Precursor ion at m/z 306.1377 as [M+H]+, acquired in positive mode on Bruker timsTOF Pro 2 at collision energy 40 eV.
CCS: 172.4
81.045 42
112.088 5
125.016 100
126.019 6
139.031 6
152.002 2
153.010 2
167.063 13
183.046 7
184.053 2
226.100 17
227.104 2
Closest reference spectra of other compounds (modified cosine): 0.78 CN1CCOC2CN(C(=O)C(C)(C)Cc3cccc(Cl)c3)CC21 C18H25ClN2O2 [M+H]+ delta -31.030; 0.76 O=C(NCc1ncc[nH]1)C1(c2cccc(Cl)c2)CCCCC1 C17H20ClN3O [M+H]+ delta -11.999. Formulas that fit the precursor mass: C16H20ClN3O (+3.1 ppm), C10H22ClF2N3O3 (-4.4 ppm), C10H21F2NO7 (+5.9 ppm), C14H24FNOS2 (+6.8 ppm), C17H15N5O (+9.1 ppm); 29 CHNOPSFCl formulas within 10 ppm. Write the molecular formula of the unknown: C16H20ClN3O. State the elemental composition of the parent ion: C16H21ClN3O+. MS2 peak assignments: 226.100 C12H17ClNO+, 183.046 C9H10ClNO+, 167.063 C10H12Cl+, 125.016 C7H6Cl+, 112.088 C5H10N3+, 81.045 C4H5N2+. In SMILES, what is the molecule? CC(C)C(C(=O)N(C)Cc1c[nH]cn1)c1cccc(Cl)c1.
